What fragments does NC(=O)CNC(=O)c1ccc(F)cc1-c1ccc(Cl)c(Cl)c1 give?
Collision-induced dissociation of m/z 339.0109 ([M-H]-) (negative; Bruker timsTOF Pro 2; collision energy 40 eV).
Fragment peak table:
73.041 13 C2H5N2O-
99.020 100 C3H3N2O2-
265.971 6 C13H5Cl2FO-
277.990 4
277.995 14 C14H7Cl2FN-
